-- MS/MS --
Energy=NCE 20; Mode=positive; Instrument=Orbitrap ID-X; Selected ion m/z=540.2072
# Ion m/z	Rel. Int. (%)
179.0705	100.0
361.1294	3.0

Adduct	[M+NH4]+
Candidate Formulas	C25H30O12 (-0.7 ppm), C21H26F4N4O7 (-0.7 ppm), C22H42Cl2FO2PS2 (+1.7 ppm); 240 CHNOPSFCl formulas within 5 ppm
Formula	C25H30O12
Fragments	179.0705 C10H11O3+
Class	Phenylpropanoids and polyketides / Tannins
Smiles	COC(=O)c1c(C)cc(OC(=O)c2c(C)cc(OC)cc2OC)cc1OC1OC(CO)C(O)C(O)C1O
